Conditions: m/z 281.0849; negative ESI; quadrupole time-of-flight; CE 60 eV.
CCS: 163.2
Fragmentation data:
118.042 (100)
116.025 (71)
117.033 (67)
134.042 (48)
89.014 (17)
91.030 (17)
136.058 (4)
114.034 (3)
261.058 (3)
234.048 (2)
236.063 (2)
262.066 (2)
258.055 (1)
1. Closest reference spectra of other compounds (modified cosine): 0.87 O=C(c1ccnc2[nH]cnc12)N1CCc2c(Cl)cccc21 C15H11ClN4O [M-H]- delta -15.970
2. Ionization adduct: [M-H]-
3. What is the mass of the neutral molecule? 282.0917
4. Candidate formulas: C15H11FN4O (+1.7 ppm), C7H18N6O2S2 (-3.9 ppm), C13H16FN2O2P (-4.1 ppm), C16H20Cl2 (-7.2 ppm); 31 CHNOPSFCl formulas within 10 ppm
5. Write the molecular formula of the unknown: C15H11FN4O
6. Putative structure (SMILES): O=C(c1ccnc2nc[nH]c12)N1CCc2ccc(F)cc21
